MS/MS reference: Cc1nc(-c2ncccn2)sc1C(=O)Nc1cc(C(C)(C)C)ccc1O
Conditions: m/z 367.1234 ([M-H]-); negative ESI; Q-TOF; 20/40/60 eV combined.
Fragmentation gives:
strong (>30%): 190.0873 [C11H12NO2-] 367.1232 [C19H19N4O2S-] 174.0560 [C10H8NO2-]
medium (5-30%): 175.0638 70.9968 176.0289 [C8H6N3S-]
CCS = 199.2
